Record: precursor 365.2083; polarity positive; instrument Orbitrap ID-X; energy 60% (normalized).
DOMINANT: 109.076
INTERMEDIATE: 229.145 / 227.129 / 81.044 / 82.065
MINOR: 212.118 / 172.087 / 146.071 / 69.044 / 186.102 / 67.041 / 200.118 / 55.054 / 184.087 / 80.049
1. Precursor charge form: [M+H]+
2. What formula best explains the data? C20H24N6O
3. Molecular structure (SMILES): CC(C)(C(=O)N1CCC(c2nc(-c3ccccc3)n[nH]2)CC1)c1cnc[nH]1
